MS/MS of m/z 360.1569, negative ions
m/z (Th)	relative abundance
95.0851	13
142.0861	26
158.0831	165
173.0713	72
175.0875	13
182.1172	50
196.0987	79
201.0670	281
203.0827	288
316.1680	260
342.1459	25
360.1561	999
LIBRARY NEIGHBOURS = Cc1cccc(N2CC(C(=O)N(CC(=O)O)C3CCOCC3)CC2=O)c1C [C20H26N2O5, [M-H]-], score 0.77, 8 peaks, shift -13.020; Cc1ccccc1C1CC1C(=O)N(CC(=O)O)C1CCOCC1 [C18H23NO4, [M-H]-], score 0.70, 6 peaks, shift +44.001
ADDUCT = [M-H]-
CANDIDATE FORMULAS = C18H23N3O5 (+1.1 ppm), C14H27F3NO4P (+3.3 ppm), C17H26F2NO3P (+6.5 ppm); 65 CHNOPSFCl formulas within 10 ppm
FORMULA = C18H23N3O5
FRAGMENTS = 316.1680 C17H22N3O3-, 203.0827 C11H11N2O2-, 201.0670 C11H9N2O2-, 196.0987 C10H14NO3-, 158.0831 C7H12NO3-
NEUTRAL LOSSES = CO2 (carbon dioxide) to 316.1680
RDBE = 9
SMILES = O=C(O)CN(C(=O)C1CC(=O)N(Cc2ccccn2)C1)C1CCOCC1
INSTRUMENT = Bruker timsTOF Pro 2
COLLISION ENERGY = 20 eV
CCS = 198.8
